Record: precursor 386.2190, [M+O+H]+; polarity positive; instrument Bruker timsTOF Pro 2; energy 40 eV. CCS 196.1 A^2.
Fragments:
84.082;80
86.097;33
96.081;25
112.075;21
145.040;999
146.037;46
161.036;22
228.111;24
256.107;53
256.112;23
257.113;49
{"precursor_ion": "C20H28N5O3+", "formula": "C20H27N5O2", "groups": "amide, tertiary amine, benzene ring, piperidine, pyrrolidine, pyrazole", "smiles": "CN1CCCC1CNC(=O)C1CCCN(C(=O)c2ccc3[nH]ncc3c2)C1", "name": "1-(1H-indazole-5-carbonyl)-N-[(1-methylpyrrolidin-2-yl)methyl]piperidine-3-carboxamide"}
